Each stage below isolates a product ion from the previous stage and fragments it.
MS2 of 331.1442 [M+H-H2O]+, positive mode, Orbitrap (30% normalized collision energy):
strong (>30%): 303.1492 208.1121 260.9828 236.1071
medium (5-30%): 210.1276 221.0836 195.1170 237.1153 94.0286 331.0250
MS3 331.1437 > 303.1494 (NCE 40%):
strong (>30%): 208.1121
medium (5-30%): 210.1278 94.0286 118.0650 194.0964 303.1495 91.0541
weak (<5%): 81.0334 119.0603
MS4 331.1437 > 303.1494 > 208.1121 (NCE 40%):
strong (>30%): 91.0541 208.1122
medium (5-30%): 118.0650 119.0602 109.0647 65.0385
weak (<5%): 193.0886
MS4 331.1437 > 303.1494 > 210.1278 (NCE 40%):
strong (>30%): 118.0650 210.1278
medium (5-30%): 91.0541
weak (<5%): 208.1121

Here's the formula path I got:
C21H19N2O2+ -(CO)-> C20H19N2O+ -(C5H5NO)-> C15H14N+
C21H19N2O2+ -(CO)-> C20H19N2O+ -(C5H3NO)-> C15H16N+
Neutral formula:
C21H20N2O3
Proposed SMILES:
Cc1ccc(C(O)(C(=O)NN=Cc2ccco2)c2ccc(C)cc2)cc1
